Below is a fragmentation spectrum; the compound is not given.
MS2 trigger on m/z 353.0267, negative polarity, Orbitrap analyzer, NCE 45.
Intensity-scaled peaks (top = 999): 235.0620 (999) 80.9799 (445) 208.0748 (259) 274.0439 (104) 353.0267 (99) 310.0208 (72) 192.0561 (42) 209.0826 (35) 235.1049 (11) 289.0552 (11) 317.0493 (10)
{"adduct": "[M-H]-", "precursor_ion": "C17H10ClN4OS-", "fragments": "235.0620 C13H7N4O-; 208.0748 C12H8N4-; 80.9799 C4HS-", "formula": "C17H11ClN4OS", "rdbe": "14", "groups": "amide; benzene ring; pyridine; thiophene; imidazole; aryl chloride", "smiles": "O=C(Nc1ccc(-c2nc3ccncc3[nH]2)cc1)c1csc(Cl)c1"}
